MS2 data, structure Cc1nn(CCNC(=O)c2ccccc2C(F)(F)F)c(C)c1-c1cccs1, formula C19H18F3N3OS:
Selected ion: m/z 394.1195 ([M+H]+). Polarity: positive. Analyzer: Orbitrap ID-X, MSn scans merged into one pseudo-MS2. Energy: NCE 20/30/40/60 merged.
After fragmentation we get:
strong (>30%): 51.023 75.023 [C6H3+] 102.034 [C7H4N+] 130.029 [C8H4NO+] 130.040 216.063 [C10H9F3NO+]
medium (5-30%): 120.044 [C7H6NO+] 150.035 [C8H5FNO+]
